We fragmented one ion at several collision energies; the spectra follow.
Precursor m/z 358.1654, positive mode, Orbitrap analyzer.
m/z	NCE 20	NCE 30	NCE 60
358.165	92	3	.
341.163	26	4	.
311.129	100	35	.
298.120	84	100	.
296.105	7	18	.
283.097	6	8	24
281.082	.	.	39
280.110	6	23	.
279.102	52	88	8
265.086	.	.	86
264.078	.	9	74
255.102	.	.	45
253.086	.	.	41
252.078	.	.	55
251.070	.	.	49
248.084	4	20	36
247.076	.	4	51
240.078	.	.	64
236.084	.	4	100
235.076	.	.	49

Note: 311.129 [C19H19O4+] is the top peak at low CE, replaced by 236.084 [C16H12O2+] once the energy is high.
{"adduct": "[M+H]+", "formula": "C20H23NO5", "smiles": "c12c(OC)c(OC)cc3c1C(Cc1cc(O)c(OC)cc1-2)[N+](C)([O-])CC3", "name": "Rogersine beta-N-oxide"}
